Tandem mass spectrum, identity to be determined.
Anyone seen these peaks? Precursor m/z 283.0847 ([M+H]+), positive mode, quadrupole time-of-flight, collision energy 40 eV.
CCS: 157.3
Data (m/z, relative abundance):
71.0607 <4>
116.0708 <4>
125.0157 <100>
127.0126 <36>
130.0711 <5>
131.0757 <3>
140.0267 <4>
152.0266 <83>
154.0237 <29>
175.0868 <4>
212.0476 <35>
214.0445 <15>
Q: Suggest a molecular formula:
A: C13H15ClN2O3
Q: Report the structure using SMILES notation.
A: COC(=O)CN1CCNC(=O)C1c1ccccc1Cl
